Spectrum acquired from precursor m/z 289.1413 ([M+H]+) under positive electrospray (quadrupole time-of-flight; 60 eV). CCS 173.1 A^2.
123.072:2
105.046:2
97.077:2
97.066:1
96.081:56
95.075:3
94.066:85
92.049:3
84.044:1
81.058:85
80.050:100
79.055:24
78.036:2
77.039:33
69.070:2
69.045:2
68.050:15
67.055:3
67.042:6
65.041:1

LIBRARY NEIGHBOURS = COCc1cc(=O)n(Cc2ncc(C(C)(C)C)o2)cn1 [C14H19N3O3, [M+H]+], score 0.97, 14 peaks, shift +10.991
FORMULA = C13H16N6O2
FRAGMENTS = 94.066 C6H8N+; 81.058 C5H7N+; 80.050 C5H6N+
SMILES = Cn1nnc2c(=O)n(Cc3ncc(C(C)(C)C)o3)cnc21
